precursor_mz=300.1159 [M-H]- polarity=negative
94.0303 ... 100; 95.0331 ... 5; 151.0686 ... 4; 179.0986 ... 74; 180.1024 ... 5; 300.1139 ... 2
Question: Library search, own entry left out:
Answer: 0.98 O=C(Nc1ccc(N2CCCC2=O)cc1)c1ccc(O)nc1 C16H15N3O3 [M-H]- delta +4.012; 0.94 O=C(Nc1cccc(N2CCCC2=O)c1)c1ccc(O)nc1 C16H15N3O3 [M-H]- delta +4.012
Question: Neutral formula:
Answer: C16H16FN3O2
Question: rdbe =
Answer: 10
Question: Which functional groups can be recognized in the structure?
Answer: amide; aniline nitrogen; benzene ring; pyridine; pyrrolidine; aryl fluoride
Question: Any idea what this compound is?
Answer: N-[3-fluoro-5-(pyrrolidin-1-yl)phenyl]-6-hydroxypyridine-3-carboxamide
Question: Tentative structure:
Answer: O=C(Nc1cc(F)cc(N2CCCC2)c1)c1ccc(O)nc1
Question: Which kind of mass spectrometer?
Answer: Bruker timsTOF Pro 2
Question: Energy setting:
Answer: 40 eV
Question: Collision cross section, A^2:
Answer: 180.3
